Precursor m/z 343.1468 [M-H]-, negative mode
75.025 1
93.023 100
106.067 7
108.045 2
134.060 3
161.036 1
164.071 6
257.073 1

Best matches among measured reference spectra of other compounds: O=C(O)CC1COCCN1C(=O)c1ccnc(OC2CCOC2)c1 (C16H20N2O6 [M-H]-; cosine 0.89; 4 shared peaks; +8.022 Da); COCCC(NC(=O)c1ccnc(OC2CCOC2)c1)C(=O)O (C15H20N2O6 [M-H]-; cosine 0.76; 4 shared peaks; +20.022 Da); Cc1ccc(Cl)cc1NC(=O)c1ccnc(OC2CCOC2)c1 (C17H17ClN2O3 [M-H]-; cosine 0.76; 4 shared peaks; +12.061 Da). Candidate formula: C19H21FN2O3. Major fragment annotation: 164.071 C9H10NO2-; 134.060 C8H8NO-; 106.067 C7H8N-. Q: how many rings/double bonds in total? 10. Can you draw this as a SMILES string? CC(C)(NC(=O)c1ccnc(OC2CCOC2)c1)c1cccc(F)c1. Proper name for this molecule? N-[2-(3-fluorophenyl)propan-2-yl]-2-(oxolan-3-yloxy)pyridine-4-carboxamide. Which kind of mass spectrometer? Bruker timsTOF Pro 2. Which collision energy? 60 eV. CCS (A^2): 190.4.
